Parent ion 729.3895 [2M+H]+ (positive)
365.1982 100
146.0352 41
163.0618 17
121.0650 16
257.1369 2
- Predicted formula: C21H24N4O2
- Report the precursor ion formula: C42H49N8O4+
- Anyone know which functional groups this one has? amide; methoxy; benzene ring; pyrazole; pyrimidine
- Structure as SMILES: COc1ccc(C2(CNC(=O)c3cnn4cccnc34)CCCCC2)cc1
- MS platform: Bruker timsTOF Pro 2
- CE: stepped 20/40/60 eV
- CCS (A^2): 273.6
